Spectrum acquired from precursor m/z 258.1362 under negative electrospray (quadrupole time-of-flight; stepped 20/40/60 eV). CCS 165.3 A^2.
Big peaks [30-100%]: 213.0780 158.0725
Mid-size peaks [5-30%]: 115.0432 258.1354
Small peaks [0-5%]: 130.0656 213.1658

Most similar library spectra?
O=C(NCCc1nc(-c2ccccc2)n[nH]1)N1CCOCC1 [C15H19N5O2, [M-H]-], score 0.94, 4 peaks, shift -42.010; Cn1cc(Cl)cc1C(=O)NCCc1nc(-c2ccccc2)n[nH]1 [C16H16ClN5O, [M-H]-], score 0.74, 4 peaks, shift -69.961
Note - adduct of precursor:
[M-H]-
What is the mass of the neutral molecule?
259.1433
What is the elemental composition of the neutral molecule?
C13H17N5O
Candidate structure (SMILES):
CN(C)C(=O)NCCc1nc(-c2ccccc2)n[nH]1
